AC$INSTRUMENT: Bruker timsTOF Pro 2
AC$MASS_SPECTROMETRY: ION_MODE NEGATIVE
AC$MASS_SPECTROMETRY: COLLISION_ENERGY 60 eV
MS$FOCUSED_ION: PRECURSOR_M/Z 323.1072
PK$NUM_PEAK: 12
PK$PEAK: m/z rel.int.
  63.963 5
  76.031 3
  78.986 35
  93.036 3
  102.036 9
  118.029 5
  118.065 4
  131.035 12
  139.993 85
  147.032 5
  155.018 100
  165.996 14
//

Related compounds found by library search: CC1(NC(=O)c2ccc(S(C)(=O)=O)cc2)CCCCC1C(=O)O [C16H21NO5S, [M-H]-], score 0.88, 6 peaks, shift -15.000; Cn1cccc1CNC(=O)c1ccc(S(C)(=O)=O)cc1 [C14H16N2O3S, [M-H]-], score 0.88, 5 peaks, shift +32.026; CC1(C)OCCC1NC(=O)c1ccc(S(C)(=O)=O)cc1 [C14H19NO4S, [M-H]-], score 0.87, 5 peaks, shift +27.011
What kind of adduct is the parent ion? [M-H]-
Monoisotopic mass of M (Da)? 324.1144
Which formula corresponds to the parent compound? C15H20N2O4S
Annotate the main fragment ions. 155.018 C7H7O2S-, 139.993 C6H4O2S-, 78.986 CH3O2S-
Resolved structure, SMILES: CS(=O)(=O)c1ccc(CNC(=O)N2CC3CCC(C2)O3)cc1
Chemical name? N-[(4-methanesulfonylphenyl)methyl]-8-oxa-3-azabicyclo[3.2.1]octane-3-carboxamide
